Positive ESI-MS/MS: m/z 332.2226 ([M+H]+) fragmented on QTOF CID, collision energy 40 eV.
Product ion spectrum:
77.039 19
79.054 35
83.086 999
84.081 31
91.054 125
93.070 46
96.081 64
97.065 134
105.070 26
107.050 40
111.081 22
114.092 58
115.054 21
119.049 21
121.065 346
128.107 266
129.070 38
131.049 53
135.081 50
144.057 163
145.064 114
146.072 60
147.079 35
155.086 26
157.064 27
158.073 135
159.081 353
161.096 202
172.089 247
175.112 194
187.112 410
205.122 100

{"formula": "C20H29NO3", "smiles": "COc1ccccc1C1(CNC(=O)C2CCCCC2)CCOCC1"}
